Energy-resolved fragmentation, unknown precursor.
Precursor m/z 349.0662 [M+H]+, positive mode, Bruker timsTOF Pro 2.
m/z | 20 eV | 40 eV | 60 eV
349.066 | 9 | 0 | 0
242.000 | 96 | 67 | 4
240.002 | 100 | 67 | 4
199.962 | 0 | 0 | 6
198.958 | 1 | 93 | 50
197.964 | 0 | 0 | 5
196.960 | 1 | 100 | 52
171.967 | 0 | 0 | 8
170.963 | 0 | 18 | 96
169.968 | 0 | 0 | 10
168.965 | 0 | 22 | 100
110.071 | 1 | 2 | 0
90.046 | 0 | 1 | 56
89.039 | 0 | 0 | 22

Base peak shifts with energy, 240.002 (C10H11BrNO+) first, then 168.965 (C7H6Br+) at the top of the ramp.
Question: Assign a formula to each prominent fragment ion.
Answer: 240.002 C10H11BrNO+, 196.960 C8H6BrO+, 168.965 C7H6Br+, 90.046 C7H6+, 89.039 C7H5+
Question: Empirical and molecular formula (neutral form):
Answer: C15H17BrN4O
Question: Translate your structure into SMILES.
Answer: n1ncn(CCNC(=O)c2cc(C)cc(Br)c2)c1C1CC1
Question: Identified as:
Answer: 3-bromo-N-[2-(3-cyclopropyl-4H-1,2,4-triazol-4-yl)ethyl]-5-methylbenzamide
